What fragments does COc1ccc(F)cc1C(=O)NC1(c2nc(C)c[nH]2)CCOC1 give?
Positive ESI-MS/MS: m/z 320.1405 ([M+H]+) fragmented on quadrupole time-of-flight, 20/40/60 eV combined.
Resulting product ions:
tall (> 30 %): 320.1409 153.0350 151.0873
medium (5–30 %): 170.0616 123.0920 123.0556 122.0839 121.0764 110.0166 109.0764 95.0608 95.0295
short (≤ 5 %): 138.0115 133.0765 83.0610
Collision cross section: 173.7
